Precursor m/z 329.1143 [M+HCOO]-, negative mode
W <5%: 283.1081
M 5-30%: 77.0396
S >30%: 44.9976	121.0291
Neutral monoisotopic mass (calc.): 284.1161. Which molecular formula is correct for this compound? C16H16N2O3. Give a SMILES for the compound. O=C(NCCCOC(=O)c1ccccc1)c1ccncc1. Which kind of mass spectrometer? Orbitrap ID-X, MSn scans merged into one pseudo-MS2. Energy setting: merged NCE 15/20/40/60.
